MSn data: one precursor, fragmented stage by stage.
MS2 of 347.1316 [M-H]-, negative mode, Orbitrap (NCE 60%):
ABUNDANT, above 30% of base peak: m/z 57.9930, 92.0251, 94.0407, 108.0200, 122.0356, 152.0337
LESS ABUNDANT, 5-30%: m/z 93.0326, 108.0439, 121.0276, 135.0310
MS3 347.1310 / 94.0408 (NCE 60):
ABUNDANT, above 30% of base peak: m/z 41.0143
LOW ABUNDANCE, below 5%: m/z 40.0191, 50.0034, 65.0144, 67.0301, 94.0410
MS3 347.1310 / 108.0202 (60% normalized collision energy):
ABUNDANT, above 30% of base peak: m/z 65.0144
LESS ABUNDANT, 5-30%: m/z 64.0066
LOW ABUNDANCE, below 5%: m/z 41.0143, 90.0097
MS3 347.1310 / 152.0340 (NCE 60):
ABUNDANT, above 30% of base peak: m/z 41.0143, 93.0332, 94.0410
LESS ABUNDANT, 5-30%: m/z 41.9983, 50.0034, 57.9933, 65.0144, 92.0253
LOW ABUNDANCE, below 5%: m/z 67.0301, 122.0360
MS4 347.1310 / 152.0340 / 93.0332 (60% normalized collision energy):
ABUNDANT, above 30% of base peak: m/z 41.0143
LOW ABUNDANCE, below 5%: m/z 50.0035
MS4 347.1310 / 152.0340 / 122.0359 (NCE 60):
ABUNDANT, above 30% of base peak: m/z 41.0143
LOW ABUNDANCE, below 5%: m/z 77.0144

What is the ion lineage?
C17H17F2N4O2-, minus C13H13F2NO2 gives C4H4N3-
C17H17F2N4O2-, minus C13H15F2NO gives C4H2N3O-
C17H17F2N4O2-, minus C12H13F2 gives C5H4N4O2-, minus CHNO2 gives C4H3N3-
C17H17F2N4O2-, minus C12H13F2 gives C5H4N4O2-, minus NO gives C5H4N3O-
Neutral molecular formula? C17H18F2N4O2. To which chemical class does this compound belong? Organoheterocyclic compounds > Diazines > Pyrimidines and pyrimidine derivatives. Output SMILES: O=C(NO)c1cnc(NC2(c3ccccc3)CCC(F)(F)CC2)nc1.
